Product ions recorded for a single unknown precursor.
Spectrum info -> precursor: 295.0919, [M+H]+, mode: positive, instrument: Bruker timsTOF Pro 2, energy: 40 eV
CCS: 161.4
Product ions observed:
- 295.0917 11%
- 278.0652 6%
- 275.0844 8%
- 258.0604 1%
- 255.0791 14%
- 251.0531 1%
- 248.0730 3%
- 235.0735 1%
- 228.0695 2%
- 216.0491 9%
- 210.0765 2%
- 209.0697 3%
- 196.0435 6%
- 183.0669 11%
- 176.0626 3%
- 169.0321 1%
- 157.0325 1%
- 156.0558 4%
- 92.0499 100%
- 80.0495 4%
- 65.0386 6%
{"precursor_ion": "C12H10F3N6+", "fragments": "278.0652 C12H7F3N5+; 275.0844 C12H9F2N6+; 255.0791 C12H8FN6+; 216.0491 C7H5F3N5+; 92.0499 C6H6N+", "formula": "C12H9F3N6", "rdbe": "10", "smiles": "c12nc(C(F)(F)F)nc(NCc3cccnc3)c1nc[nH]2"}
